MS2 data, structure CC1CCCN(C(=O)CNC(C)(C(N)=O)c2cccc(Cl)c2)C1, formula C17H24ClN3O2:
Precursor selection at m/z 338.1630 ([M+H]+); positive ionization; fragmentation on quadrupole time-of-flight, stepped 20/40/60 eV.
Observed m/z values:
<peak_mz>98.097 100.112 125.016 137.016 154.042 157.134 166.042 293.142 338.163</peak_mz>
<abundance>0.12 0.43 0.39 0.23 0.30 0.49 0.17 1.00 0.19</abundance>
<annotation>"C6H12N+" "C6H14N+" "C7H6Cl+" "C8H6Cl+" "C8H9ClN+" "C8H17N2O+" "C9H9ClN+" "C16H22ClN2O+" "C17H25ClN3O2+"</annotation>
